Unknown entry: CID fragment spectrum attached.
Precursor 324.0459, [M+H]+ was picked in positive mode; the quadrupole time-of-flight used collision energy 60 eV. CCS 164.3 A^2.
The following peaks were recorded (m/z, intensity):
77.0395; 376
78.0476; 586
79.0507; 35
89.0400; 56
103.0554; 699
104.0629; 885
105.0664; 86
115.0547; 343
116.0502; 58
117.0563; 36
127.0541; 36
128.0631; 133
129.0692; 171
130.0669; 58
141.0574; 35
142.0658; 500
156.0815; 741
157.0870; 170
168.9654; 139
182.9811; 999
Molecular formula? C12H14BrN5O. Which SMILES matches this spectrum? Cc1cccc(Cn2cc(CNC(N)=O)nn2)c1Br. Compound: ({1-[(2-bromo-3-methylphenyl)methyl]-1H-1,2,3-triazol-4-yl}methyl)urea.
